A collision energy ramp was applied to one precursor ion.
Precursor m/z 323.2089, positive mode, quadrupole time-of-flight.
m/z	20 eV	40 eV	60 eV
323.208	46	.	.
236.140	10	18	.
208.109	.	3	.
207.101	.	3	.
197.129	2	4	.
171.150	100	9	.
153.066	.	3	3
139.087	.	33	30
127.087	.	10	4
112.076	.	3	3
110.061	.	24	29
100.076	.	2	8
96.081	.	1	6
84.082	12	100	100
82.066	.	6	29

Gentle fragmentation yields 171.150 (C9H19N2O+) as the main ion, while stronger fragmentation makes 84.082 (C5H10N+) the main ion.
{"adduct": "[M+H]+", "fragments": "236.140 C12H18N3O2+, 171.150 C9H19N2O+, 139.087 C7H11N2O+, 110.061 C6H8NO+, 84.082 C5H10N+, 82.066 C5H8N+", "formula": "C16H26N4O3", "smiles": "CCc1cc(CNC(=O)N2CCCC2CN2CCOCC2)on1"}
